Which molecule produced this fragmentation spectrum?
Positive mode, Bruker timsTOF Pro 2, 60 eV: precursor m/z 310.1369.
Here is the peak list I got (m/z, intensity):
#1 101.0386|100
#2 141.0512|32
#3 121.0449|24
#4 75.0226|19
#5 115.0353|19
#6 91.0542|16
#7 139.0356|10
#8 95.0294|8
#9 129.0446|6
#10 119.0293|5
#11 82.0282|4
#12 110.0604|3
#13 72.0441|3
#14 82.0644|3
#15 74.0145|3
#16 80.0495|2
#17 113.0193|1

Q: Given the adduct [M+H]+, what is the neutral mass? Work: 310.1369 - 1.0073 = 309.1296 Da.
Accurate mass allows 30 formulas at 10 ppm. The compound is C15H17F2N3O2 (+2.4 ppm, 8 rings plus double bonds).
Breaking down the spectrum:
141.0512 C8H7F2+, loss of C7H11N3O2
121.0449 C8H6F+, loss of C7H12FN3O2
115.0353 C6H5F2+, loss of C9H13N3O2
101.0386 C8H5+, loss of C7H13F2N3O2
75.0226 C6H3+, loss of C9H15F2N3O2
Possible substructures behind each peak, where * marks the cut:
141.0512 *C(C)c1ccc(F)c(F)c1
115.0353 *c1ccc(F)c(F)c1
Compound: CCc1cc(CNC(=O)NC(C)c2ccc(F)c(F)c2)on1; Formula: C15H17F2N3O2
